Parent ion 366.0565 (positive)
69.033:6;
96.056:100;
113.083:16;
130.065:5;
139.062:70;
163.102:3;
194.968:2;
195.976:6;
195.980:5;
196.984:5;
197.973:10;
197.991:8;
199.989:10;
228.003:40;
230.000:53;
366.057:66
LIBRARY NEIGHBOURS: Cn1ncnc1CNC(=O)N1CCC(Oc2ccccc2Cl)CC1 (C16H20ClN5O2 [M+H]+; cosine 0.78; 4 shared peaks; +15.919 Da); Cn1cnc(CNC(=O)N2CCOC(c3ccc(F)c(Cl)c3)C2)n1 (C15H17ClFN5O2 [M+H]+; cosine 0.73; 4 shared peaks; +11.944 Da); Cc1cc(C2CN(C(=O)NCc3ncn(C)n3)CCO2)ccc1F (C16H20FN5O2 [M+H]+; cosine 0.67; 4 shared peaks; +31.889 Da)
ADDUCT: [M+H]+
FORMULA: C14H16BrN5O2
FRAGMENTS: 228.003 C9H11BrNO+; 197.991 C8H9BrN+; 196.984 C8H8BrN+; 195.976 C8H7BrN+; 139.062 C5H7N4O+; 113.083 C4H9N4+; 96.056 C4H6N3+; 69.033 C4H5O+
SMILES: O=C(NCCc1ncn[nH]1)C1CCOC1c1cncc(Br)c1
INSTRUMENT: Bruker timsTOF Pro 2
COLLISION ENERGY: stepped 20/40/60 eV
CCS: 170.3
